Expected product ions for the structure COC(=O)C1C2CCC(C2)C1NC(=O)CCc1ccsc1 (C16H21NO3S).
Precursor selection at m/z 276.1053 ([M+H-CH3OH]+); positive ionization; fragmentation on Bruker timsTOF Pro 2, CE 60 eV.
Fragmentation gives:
93.0338 100.0% (C6H5O+);
97.0110 90.3% (C5H5S+);
77.0389 39.7% (C6H5+);
65.0387 39.1% (C5H5+);
91.0545 23.0% (C7H7+);
111.0265 22.7% (C6H7S+);
121.0646 21.9% (C8H9O+);
72.0447 16.6% (C3H6NO+);
110.0600 16.5% (C6H8NO+);
93.0700 13.1% (C7H9+);
96.0448 13.1% (C5H6NO+);
67.0546 12.4% (C5H7+);
94.0647 6.1% (C6H8N+);
110.0969 4.3% (C7H12N+);
103.0544 2.6% (C8H7+)
Ion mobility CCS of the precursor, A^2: 157.7
